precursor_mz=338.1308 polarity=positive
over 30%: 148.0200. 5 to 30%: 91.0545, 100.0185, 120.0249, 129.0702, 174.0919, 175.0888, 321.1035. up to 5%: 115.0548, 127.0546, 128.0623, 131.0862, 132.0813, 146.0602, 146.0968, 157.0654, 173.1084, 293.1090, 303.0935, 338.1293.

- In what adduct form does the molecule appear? [M+H]+
- Elemental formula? C19H16FN3O2
- Which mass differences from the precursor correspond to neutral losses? H3N (ammonia) to 321.1035
- Annotated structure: N#Cc1ccc(F)c(C(=O)NC2CCC(=O)NC2c2ccccc2)c1
- MS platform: Bruker timsTOF Pro 2
- Energy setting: stepped 20/40/60 eV
- CCS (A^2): 187.0
